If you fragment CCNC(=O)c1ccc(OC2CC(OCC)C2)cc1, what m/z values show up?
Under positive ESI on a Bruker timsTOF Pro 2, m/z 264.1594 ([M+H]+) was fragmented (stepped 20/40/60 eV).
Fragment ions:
strong (>30%): 121.0292 [C7H5O2+] 166.0869 [C9H12NO2+] 264.1602 [C15H22NO3+]
medium (5-30%): 71.0500 [C4H7O+] 93.0342 [C6H5O+] 99.0812 [C6H11O+] 147.0811 [C10H11O+] 173.0602 [C11H9O2+] 218.1182 [C13H16NO2+]
weak (<5%): 65.0396 [C5H5+] 77.0393 [C6H5+] 91.0551 [C7H7+] 95.0500 [C6H7O+] 219.1023 [C13H15O3+]
CCS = 172.2
